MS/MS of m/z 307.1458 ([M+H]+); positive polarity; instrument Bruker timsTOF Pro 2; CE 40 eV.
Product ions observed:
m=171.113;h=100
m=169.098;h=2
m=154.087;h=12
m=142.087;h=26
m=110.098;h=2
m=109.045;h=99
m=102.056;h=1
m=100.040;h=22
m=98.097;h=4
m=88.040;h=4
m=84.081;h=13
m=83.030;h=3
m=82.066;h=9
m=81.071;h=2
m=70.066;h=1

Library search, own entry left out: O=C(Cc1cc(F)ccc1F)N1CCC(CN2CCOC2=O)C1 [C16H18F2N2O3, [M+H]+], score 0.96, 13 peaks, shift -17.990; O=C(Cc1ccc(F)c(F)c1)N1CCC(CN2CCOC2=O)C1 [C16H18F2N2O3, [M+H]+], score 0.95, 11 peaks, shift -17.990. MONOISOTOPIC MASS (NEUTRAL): 306.1380. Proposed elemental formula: C16H19FN2O3. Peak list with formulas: 171.113 C8H15N2O2+, 154.087 C8H12NO2+, 142.087 C7H12NO2+, 109.045 C7H6F+, 100.040 C4H6NO2+, 88.040 C3H6NO2+, 84.081 C5H10N+, 82.066 C5H8N+. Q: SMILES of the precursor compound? C1CC(CN2CCOC2=O)CN1C(=O)Cc1ccccc1F.
